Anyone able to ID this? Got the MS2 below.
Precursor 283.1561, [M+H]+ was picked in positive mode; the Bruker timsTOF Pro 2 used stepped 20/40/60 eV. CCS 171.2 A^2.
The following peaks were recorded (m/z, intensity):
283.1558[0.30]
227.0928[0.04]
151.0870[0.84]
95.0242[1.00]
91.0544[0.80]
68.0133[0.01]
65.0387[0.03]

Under [M+H]+, neutral M equals 283.1561 - 1.0073 = 282.1488 Da.
19 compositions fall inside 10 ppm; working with C16H18N4O (+2.7 ppm; RDBE 10).
Taking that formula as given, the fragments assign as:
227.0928 C12H11N4O+, loss of butene (C4H8)
91.0544 C7H7+, loss of C9H12N4O; benzyl/tropylium
These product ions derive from CC(C)Cn1cc(-c2nc(Cc3ccccc3)no2)cn1, molecular formula C16H18N4O.
